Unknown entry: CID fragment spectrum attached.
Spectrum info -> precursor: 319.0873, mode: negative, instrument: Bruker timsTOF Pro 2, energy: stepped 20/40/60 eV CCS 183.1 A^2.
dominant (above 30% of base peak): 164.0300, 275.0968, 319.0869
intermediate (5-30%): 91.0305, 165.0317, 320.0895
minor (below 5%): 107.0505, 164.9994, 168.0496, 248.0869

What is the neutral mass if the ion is [M-H]-? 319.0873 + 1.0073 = 320.0946 Da.
There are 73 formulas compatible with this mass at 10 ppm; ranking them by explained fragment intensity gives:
C14H16N4O3S +0.8 ppm, 97%
C12H18FN2O5P +2.6 ppm, 97%
C11H17FN4O4S -2.7 ppm, 97%
C11H14F2N4O5 +4.2 ppm, 97%
Tie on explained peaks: C14H16N4O3S vs C11H14F2N4O5. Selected C14H16N4O3S at +0.8 ppm, RDBE 9.
Annotated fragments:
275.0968 C13H15N4OS-, loss of carbon dioxide (CO2)
164.0300 C7H6N3S-, loss of C7H9NO3
Which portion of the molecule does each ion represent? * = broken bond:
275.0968 *C1CCCN(C(=O)c2csc(-c3cnn(C)c3)n2)C1
164.0300 *c1csc(-c2cnn(C)c2)n1
Hence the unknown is Cn1cc(-c2nc(C(=O)N3CCCC(C(=O)O)C3)cs2)cn1, corresponding to C14H16N4O3S.
